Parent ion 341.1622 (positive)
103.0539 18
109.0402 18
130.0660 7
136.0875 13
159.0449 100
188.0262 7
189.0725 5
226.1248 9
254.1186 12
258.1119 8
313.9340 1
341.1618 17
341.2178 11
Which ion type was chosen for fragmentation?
[M+H]+
Neutral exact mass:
340.1535
Determine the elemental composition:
C18H20N4O3
Can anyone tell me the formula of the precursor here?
C18H21N4O3+
Label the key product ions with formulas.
159.0449 C10H7O2+; 109.0402 C5H5N2O+; 103.0539 C8H7+
Molecular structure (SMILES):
Cc1ccc2oc(C(=O)N3CCC(O)(Cn4ccnn4)CC3)cc2c1
Instrument:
Bruker timsTOF Pro 2
Collision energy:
stepped 20/40/60 eV
